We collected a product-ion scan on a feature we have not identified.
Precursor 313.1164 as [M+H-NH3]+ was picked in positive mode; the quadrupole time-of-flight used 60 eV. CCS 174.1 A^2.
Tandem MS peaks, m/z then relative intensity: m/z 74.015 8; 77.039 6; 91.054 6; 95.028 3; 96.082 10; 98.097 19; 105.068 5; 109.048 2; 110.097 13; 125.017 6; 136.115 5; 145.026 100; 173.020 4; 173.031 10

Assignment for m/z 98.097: C6H12N+. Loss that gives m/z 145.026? C8H12N2O2. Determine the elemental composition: C15H18F3N3O2. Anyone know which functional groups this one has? amide, urea, benzene ring, piperidine, trifluoromethyl. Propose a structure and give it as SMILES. NC(=O)NCC1CCCCN1C(=O)c1cccc(C(F)(F)F)c1. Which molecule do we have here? ({1-[3-(trifluoromethyl)benzoyl]piperidin-2-yl}methyl)urea.
